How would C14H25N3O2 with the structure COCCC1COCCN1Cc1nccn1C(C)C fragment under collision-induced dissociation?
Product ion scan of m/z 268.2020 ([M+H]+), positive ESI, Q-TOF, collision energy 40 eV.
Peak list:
dominant, over 30% | 81.045 [C4H5N2+] 100.076 [C5H10NO+] 123.092 [C7H11N2+]
intermediate, 5 to 30% | 70.066 [C4H8N+]
minor, up to 5% | 72.081 [C4H10N+]
